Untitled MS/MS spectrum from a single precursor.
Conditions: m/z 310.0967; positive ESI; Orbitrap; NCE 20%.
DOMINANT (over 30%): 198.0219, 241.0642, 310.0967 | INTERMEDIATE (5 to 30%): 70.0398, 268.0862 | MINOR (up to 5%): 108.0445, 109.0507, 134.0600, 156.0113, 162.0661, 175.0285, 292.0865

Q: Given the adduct [M+H]+, what is the neutral mass? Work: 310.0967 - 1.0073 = 309.0894 Da.
Mass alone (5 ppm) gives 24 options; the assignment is C12H15N5O3S, error -0.4 ppm, RDBE 8.
The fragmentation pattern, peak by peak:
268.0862 C10H14N5O2S+, loss of ketene (C2H2O)
241.0642 C10H13N2O3S+, loss of C2H3N3
198.0219 C8H8NO3S+, loss of C4H8N4
156.0113 C6H6NO2S+, loss of C6H10N4O
70.0398 C2H4N3+, loss of C10H12N2O3S
Which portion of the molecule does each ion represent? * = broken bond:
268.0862 *Nc1ccc(S(=O)(=O)NCCn2cncn2)cc1
241.0642 *CCNS(=O)(=O)c1ccc(NC(C)=O)cc1
198.0219 *S(=O)(=O)c1ccc(NC(C)=O)cc1
70.0398 *n1cncn1
All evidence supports C12H15N5O3S with the connectivity CC(=O)Nc1ccc(S(=O)(=O)NCCn2cncn2)cc1.
